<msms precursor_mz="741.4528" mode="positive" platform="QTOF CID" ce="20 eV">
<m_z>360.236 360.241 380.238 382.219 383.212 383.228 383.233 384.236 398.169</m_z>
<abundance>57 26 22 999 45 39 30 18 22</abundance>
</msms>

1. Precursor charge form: [2M+Na]+
2. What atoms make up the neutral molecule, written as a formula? C19H29N5O2
3. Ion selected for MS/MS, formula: C38H58N10NaO4+
